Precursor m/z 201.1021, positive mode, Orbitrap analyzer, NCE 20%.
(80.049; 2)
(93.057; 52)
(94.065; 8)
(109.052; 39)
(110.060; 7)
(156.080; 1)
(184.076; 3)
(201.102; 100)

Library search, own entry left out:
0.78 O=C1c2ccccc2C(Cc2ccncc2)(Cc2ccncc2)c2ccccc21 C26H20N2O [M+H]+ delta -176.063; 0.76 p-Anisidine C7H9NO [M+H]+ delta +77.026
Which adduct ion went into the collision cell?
[M+H]+
Formulas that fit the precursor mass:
C12H12N2O (-0.7 ppm), C4H14ClFN6 (-2.1 ppm)
What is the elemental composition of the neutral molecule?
C12H12N2O
Formula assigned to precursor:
C12H13N2O+
Annotate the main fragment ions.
184.076 C12H10NO+, 110.060 C6H8NO+, 109.052 C6H7NO+, 94.065 C6H8N+, 93.057 C6H7N+
What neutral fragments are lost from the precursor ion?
H3N (ammonia) to 184.076
Number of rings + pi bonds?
8
Candidate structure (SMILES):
Oc1ccccc1NCc1ccccn1
